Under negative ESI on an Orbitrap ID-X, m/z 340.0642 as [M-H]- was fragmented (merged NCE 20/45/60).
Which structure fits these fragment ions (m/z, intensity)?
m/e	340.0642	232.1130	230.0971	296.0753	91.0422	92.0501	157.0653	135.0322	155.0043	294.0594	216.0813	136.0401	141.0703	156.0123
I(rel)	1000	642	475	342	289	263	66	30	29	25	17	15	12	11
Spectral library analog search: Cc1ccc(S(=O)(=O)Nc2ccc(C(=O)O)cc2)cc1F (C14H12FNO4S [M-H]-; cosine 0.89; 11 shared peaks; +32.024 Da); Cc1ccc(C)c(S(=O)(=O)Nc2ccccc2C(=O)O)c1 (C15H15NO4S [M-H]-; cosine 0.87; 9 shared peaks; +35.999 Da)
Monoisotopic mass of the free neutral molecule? 341.0722
Candidate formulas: C12H16N5O3PS (+1.0 ppm), C18H15NO4S (-2.1 ppm), C9H17FN5O4PS (-2.4 ppm), C10H14ClF6N3O (-4.3 ppm); 51 CHNOPSFCl formulas within 5 ppm
Identify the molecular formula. C18H15NO4S
What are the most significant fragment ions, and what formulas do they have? 296.0753 C17H14NO2S-; 92.0501 C6H6N-; 91.0422 C6H5N-
Neutral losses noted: CO2 (carbon dioxide) to 296.0753
What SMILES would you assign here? c1(NS(=O)(=O)c2ccc(C)c3ccccc23)ccccc1C(=O)O
Structure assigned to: 2-{[(4-methyl-1-naphthyl)sulfonyl]amino}benzoic acid
